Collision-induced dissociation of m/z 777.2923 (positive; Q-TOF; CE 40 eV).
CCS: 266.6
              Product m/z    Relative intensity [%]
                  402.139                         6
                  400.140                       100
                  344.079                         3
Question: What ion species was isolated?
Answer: [2M+Na]+
Question: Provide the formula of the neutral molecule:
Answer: C19H24ClN3O3
